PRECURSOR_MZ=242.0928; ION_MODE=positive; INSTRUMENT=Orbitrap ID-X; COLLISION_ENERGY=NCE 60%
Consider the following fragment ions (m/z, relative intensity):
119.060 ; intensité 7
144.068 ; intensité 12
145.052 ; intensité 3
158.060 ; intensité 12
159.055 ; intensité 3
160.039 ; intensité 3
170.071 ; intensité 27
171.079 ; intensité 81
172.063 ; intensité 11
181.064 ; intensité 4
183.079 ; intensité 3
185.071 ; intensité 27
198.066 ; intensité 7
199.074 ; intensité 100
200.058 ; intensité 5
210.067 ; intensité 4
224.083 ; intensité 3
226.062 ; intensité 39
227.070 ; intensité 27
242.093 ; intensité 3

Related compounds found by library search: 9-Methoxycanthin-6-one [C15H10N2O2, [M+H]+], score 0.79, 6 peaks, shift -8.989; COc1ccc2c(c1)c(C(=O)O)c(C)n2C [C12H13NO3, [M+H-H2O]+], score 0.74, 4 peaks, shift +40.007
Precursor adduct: [M+H]+
What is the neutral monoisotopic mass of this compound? 241.0851
Which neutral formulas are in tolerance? C13H11N3O2 (+1.6 ppm), C10H12FN3O3 (-3.1 ppm), C10H15ClF3N (+4.2 ppm); 6 CHNOPSFCl formulas within 5 ppm
What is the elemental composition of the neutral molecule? C13H11N3O2
Main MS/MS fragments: 227.070 C12H9N3O2+, 226.062 C12H8N3O2+, 185.071 C11H9N2O+, 171.079 C10H9N3+, 170.071 C10H8N3+
Canonical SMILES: COc1ccc2c(c1)C(=Cc1cnc[nH]1)C(=O)N2
